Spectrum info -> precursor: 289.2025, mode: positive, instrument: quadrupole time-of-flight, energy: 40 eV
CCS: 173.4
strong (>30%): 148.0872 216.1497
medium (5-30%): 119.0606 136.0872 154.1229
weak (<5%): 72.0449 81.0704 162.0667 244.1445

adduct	[M+H]+
formula	C16H24N4O
smiles	c1(C2CC2)nccc(NCC2(C(=O)N(C)C)CCCC2)n1
